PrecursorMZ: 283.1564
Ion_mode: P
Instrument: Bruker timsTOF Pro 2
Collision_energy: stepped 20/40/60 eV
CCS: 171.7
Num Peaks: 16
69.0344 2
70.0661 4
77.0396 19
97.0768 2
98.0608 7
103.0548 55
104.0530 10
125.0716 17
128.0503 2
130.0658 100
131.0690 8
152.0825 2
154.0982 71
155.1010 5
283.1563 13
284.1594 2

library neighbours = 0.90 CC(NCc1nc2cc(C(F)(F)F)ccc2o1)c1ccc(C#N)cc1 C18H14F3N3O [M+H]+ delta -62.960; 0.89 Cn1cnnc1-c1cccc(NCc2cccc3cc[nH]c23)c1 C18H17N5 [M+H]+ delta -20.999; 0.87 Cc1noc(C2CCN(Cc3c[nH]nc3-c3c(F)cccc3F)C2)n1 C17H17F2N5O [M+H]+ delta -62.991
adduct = [M+H]+
formula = C16H18N4O
smiles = Cc1noc(C2CCN(C(C)c3cccc(C#N)c3)C2)n1
